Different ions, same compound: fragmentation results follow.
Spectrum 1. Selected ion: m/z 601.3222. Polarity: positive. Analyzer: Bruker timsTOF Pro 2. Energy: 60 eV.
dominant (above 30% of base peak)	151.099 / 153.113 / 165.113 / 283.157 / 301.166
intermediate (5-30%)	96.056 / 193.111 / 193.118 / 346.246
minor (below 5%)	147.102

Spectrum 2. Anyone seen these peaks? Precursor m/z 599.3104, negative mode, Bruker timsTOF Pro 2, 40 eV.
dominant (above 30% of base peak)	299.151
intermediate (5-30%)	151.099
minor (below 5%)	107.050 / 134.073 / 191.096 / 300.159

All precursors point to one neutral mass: 300.1575 from 601.3222 as [2M+H]+, 300.1588 from 599.3104 as [2M-H]-.
Give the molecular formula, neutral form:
C16H20N4O2
Major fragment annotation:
from the [2M-H]- precursor, 299.151 C16H19N4O2-; 151.099 C7H11N4-; 107.050 C7H7O-
Structure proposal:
C1CC(c2nnc[nH]2)CCN1C(=O)COc1ccc(C)cc1
